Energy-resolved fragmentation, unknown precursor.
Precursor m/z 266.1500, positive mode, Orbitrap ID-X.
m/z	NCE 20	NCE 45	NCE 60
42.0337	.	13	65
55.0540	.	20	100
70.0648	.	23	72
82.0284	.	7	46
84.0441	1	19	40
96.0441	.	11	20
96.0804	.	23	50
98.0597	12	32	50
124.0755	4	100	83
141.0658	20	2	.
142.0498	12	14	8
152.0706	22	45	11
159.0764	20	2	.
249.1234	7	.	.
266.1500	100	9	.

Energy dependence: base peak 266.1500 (C13H20N3O3+) at low CE -> 55.0540 (C4H7+) at high CE.
1. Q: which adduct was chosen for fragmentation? [M+H]+
2. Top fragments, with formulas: 152.0706 C8H10NO2+, 141.0658 C6H9N2O2+, 124.0755 C7H10NO+, 98.0597 C5H8NO+, 96.0804 C6H10N+, 96.0441 C5H6NO+, 84.0441 C4H6NO+, 82.0284 C4H4NO+
3. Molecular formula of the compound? C13H19N3O3
4. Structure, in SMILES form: Cc1nc(C(C)C)oc1C(=O)N1CCC(C(N)=O)C1
